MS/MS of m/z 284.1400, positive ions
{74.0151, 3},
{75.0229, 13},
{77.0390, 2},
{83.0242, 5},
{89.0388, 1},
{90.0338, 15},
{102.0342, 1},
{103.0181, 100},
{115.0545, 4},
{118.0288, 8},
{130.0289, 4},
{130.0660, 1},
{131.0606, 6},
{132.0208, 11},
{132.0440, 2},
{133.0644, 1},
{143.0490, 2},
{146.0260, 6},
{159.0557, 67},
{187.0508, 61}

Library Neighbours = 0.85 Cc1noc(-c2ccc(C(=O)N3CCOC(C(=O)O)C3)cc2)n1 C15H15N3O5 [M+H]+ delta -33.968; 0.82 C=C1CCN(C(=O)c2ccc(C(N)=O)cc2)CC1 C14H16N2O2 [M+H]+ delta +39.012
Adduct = [M+H]+
Formula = C16H17N3O2
Precursor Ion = C16H18N3O2+
Fragments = 187.0508 C10H7N2O2+; 159.0557 C9H7N2O+; 103.0181 C7H3O+
Rdbe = 10
Smiles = C=CCN(CC=C)C(=O)c1ccc(-c2nc(C)no2)cc1
Instrument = Bruker timsTOF Pro 2
Collision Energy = 40 eV
Ccs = 169.6
